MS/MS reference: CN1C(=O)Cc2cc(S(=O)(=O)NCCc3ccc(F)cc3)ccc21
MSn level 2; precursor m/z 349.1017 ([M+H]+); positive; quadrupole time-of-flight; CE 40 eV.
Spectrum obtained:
30-100%: 147.0682 146.0604 | 5-30%: 118.0656 162.0556 | 0-5%: 91.0553 117.0589
CCS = 174.9
